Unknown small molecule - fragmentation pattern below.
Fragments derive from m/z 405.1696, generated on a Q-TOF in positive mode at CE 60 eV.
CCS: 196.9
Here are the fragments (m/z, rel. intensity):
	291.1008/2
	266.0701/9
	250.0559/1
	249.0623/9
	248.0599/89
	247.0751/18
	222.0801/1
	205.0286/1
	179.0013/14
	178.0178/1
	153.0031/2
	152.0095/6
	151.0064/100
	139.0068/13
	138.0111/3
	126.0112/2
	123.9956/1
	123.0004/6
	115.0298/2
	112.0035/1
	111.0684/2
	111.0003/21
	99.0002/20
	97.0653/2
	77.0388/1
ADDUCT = [M+H]+
FORMULA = C20H25ClN4O3
SMILES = CC(C)c1nc(C(=O)N2CCOC3(CCOCC3)C2)nn1-c1ccccc1Cl
